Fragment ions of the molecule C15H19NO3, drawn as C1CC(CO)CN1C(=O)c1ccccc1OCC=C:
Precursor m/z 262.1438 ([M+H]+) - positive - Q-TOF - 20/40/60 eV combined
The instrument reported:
Large (30-100%): [161.060 [C10H9O2+]; 128.071 [C6H10NO2+]; 121.029 [C7H5O2+]]
Medium (5-30%): [262.145 [C15H20NO3+]; 190.087 [C11H12NO2+]; 102.092 [C5H12NO+]; 133.029 [C8H5O2+]; 105.070 [C8H9+]; 77.039 [C6H5+]; 133.065 [C9H9O+]; 115.055 [C9H7+]; 100.076 [C5H10NO+]; 221.105 [C12H15NO3+]; 91.055 [C7H7+]; 84.082 [C5H10N+]; 93.034 [C6H5O+]]
